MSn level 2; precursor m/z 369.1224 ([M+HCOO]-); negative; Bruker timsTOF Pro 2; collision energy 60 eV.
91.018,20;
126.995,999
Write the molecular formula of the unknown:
C16H21ClN2O3
What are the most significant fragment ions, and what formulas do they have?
126.995 C6H4ClO-
Determine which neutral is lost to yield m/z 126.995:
C11H18N2O4
What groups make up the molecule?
amide, benzene ring, piperidine, aryl chloride
What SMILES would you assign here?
CC1CCN(C(=O)C(C)Oc2cccc(Cl)c2)C(C(N)=O)C1
